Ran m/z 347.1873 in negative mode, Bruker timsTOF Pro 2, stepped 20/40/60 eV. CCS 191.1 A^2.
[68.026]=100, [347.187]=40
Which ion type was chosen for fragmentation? [M-H]-
From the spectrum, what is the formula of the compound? C21H24N4O
Fragment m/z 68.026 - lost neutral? C19H21NO
Assigned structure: Cc1ccc(C(NC(=O)CCCn2cncn2)c2ccccc2)cc1C
